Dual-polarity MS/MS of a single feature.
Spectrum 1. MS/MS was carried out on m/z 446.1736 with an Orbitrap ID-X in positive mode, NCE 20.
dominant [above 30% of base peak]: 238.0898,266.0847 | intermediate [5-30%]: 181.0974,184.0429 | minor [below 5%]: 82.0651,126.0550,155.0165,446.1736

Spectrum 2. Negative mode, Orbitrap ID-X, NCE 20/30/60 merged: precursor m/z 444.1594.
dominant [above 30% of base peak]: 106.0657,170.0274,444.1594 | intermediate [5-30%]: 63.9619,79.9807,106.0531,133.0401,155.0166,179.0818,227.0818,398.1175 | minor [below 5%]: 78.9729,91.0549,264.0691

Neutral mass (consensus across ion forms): 445.1663 from 446.1736 as [M+H]+, 445.1667 from 444.1594 as [M-H]-
- Which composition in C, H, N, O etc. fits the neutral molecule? C22H27N3O5S
- Assign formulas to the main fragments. from the [M-H]- precursor, 398.1175 C20H20N3O4S-, 170.0274 C7H8NO2S-, 155.0166 C7H7O2S-, 133.0401 C7H5N2O-, 106.0657 C7H8N-
- Which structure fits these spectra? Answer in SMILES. N1(S(=O)(=O)c2ccc(C)cc2)CCC(C(=O)Nc2ccc(NC(=O)OCC)cc2)CC1
